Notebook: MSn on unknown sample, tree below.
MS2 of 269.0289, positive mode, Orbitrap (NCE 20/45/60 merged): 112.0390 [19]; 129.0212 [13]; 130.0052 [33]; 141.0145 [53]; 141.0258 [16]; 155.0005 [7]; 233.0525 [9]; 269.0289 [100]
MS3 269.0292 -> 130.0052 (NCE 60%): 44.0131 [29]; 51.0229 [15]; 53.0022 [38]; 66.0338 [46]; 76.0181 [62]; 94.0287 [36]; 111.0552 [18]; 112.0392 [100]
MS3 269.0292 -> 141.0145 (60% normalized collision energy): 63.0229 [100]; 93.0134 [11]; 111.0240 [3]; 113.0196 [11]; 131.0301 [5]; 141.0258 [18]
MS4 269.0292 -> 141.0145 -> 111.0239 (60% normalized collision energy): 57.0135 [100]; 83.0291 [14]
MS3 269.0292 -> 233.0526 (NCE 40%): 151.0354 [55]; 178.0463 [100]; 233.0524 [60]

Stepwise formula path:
C12H8ClF2N2O+ -(C5H5ClN2)-> C7H3F2O+
C12H8ClF2N2O+ -(ClH)-> C12H7F2N2O+
Adduct: [M+H]+
Deduce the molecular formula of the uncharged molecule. C12H7ClF2N2O
SMILES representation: Clc1ccc(NC(=O)c2ccc(F)c(F)c2)cn1
